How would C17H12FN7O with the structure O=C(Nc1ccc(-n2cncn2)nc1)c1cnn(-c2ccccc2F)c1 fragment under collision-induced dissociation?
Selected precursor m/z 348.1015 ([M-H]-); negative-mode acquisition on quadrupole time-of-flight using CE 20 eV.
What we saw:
<348.101, 999> [C17H11FN7O-];<161.053, 630> [C9H6FN2-];<177.103, 574>;<141.046, 150> [C9H5N2-];<301.088, 45>;<203.084, 26>
